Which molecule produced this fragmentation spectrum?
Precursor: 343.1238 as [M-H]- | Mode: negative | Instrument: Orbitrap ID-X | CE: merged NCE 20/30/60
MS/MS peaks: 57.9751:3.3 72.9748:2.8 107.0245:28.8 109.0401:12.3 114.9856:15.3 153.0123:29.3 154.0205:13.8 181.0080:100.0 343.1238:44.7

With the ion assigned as [M-H]-, the free molecule has mass 343.1238 + 1.0073 = 344.1311.
How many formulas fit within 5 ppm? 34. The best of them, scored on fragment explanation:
C17H20N4O2S +1.1 ppm, 100%
C14H21FN4O3S -2.2 ppm, 100%
C16H22ClFN2O3 +2.3 ppm, 90%
C15H25N2O3PS -3.7 ppm, 100%
C16H25ClN2O2S -4.2 ppm, 100%
Fragment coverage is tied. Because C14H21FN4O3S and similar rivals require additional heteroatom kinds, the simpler C17H20N4O2S is chosen (+1.1 ppm; RDBE 10).
Fragment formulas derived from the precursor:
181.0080 C7H5N2O2S-, loss of C10H14N2
154.0205 C6H6N2OS-, loss of C11H13N2O
153.0123 C6H5N2OS-, loss of C11H14N2O
109.0401 C5H5N2O-, loss of C12H14N2OS
107.0245 C5H3N2O-, loss of C12H16N2OS
57.9751 CNS-, loss of C16H19N3O2
Observed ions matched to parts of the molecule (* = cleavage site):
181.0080 *C(=O)CSc1nc(=O)cc(C)[nH]1
154.0205 *CSc1nc(=O)cc(C)[nH]1
153.0123 *CSc1nc(=O)cc(C)[nH]1
109.0401 *c1nc(=O)cc(C)[nH]1
Assigned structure Cc1cc(=O)nc(SCC(=O)N2CCN(c3ccccc3)CC2)[nH]1; molecular formula C17H20N4O2S.
